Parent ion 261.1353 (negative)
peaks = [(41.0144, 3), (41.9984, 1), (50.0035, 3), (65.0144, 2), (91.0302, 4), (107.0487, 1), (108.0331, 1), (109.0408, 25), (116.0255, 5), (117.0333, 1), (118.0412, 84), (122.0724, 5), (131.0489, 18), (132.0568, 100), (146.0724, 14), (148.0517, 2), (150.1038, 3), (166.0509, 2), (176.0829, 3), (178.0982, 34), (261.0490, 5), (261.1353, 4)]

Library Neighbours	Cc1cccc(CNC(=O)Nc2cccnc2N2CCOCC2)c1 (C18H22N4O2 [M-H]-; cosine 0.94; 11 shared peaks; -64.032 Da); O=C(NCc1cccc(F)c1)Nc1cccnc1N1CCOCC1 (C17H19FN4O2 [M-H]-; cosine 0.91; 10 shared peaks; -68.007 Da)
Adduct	[M-H]-
Formula	C13H18N4O2
Fragments	178.0982 C9H12N3O-, 132.0568 C7H6N3-, 118.0412 C6H4N3-
Name	3-cyclopropyl-1-[2-(morpholin-4-yl)pyridin-3-yl]urea
Smiles	O=C(Nc1cccnc1N1CCOCC1)NC1CC1
Instrument	Orbitrap ID-X, MSn scans merged into one pseudo-MS2
Collision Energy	stepped or merged NCE 20/30/40/60
